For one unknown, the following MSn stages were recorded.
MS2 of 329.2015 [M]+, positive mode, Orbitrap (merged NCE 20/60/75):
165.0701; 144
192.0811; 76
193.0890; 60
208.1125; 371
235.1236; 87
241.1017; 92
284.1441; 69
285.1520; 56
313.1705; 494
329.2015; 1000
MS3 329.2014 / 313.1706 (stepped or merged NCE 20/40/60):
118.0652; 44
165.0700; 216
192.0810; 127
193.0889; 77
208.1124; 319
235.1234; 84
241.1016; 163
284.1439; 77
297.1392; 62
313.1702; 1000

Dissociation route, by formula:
C23H25N2+, minus CH4 gives C22H21N2+
- Determine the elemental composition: C23H25N2+
- Proposed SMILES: CN(C)c1ccc(C(=C2C=CC(=[N+](C)C)C=C2)c2ccccc2)cc1
- What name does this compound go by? Malachite green cation
